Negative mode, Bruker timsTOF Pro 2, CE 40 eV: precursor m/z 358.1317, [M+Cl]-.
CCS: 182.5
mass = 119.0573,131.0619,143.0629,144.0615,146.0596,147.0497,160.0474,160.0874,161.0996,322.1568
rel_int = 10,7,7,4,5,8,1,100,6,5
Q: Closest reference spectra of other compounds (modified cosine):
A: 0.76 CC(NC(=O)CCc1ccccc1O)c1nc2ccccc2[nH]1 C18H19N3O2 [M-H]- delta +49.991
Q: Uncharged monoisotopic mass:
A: 323.1634
Q: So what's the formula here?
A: C19H21N3O2
Q: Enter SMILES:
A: COc1ccccc1CCC(=O)NC(C)c1nc2ccccc2[nH]1
Q: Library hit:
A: N-[(1S)-1-(1H-1,3-benzodiazol-2-yl)ethyl]-3-(2-methoxyphenyl)propanamide
